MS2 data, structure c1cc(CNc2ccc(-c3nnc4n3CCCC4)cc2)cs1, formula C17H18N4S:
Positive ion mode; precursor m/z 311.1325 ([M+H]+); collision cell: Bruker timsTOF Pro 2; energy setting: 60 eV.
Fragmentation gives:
High | 97.0111 [C5H5S+]	118.0529	172.0785	173.0825 [C9H9N4+]	186.1021 [C11H12N3+]	187.1106 [C11H13N3+]	214.1216 [C12H14N4+]
Mid | 160.0864
CCS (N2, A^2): 181.5
